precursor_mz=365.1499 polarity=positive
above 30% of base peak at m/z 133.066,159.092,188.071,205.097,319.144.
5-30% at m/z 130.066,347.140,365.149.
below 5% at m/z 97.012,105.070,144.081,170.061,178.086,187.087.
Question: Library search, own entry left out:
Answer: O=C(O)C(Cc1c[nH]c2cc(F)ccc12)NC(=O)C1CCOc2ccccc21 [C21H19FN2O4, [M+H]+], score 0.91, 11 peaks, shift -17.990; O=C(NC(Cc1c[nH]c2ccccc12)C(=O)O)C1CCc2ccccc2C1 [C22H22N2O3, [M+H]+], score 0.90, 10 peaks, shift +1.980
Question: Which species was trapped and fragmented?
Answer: [M+H]+
Question: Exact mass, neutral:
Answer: 364.1423
Question: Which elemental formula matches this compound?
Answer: C21H20N2O4
Question: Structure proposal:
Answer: O=C(O)C(Cc1c[nH]c2ccccc12)NC(=O)C1CCOc2ccccc21
Question: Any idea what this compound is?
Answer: 2-[(3,4-dihydro-2H-1-benzopyran-4-yl)formamido]-3-(1H-indol-3-yl)propanoic acid
Question: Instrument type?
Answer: Bruker timsTOF Pro 2
Question: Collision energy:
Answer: 20 eV
Question: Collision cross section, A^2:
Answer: 179.6
